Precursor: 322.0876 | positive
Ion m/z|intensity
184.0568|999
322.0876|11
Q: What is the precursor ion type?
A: [M+H]+
Q: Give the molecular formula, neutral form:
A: C16H13F2NO4
Q: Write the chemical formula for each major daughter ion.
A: 184.0568 C9H8F2NO+
Q: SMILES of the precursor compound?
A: O=C(NCCOc1ccc2c(c1)OCO2)c1c(F)cccc1F
Q: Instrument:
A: Orbitrap ID-X
Q: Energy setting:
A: NCE 15
